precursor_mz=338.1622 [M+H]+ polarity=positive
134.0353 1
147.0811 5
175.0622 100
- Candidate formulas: C18H19N5O2 (+3.1 ppm), C13H17F2N9 (-7.6 ppm), C12H24ClN5O4 (+9.6 ppm); 35 CHNOPSFCl formulas within 10 ppm
- Molecular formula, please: C18H19N5O2
- Seeing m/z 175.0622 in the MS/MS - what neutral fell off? C10H13NO
- Compound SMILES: Cc1nc2ccc(NC(=O)N3CCCC3c3ccc(O)cc3)cn2n1
- Instrument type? Bruker timsTOF Pro 2
- Which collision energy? 40 eV
- CCS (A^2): 184.9
